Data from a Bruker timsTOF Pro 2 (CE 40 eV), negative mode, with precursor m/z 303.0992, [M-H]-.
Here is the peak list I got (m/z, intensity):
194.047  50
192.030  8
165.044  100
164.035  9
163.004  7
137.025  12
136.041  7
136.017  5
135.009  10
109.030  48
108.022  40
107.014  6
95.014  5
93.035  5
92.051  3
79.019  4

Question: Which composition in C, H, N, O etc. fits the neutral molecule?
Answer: C15H16N2O5
Question: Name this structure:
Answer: N-[(3-ethyl-1,2-oxazol-4-yl)methyl]-6-hydroxy-N-methyl-1,3-dioxaindane-5-carboxamide
Question: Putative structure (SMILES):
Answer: CCc1nocc1CN(C)C(=O)c1cc2c(cc1O)OCO2
